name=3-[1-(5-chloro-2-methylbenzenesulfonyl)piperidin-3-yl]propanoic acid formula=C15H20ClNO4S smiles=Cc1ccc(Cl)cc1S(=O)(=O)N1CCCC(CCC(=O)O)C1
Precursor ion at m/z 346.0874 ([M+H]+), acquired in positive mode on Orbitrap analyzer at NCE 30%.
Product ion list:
Large (> 30 %): 188.977 [C7H6ClO2S+], 284.051 [C13H15ClNO2S+] | Medium (5–30 %): 85.088 [C5H11N+], 125.015 [C7H6Cl+], 141.010, 143.025, 153.021, 328.077 [C15H19ClNO3S+]
